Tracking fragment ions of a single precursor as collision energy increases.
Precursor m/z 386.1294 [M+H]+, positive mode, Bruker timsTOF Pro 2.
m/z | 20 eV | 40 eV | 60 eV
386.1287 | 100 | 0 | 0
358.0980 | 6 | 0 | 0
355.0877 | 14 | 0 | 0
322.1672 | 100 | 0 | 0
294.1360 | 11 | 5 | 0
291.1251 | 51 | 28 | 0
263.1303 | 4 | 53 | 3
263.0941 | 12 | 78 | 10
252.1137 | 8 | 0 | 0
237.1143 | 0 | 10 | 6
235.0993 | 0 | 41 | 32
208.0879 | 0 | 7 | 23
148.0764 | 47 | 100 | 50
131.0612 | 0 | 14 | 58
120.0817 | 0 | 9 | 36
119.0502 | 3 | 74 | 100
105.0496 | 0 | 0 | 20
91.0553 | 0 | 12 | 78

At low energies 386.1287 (C18H20N5O3S+) dominates the spectrum; 119.0502 (C8H7O+) does so at high energies.
Fragment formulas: 355.0877 C17H15N4O3S+; 148.0764 C9H10NO+; 120.0817 C8H10N+; 119.0502 C8H7O+; 91.0553 C7H7+. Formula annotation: C18H19N5O3S. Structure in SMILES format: CCn1c(-c2ccccn2)nnc1S(=O)(=O)Cc1cccc(C(=O)NC)c1.
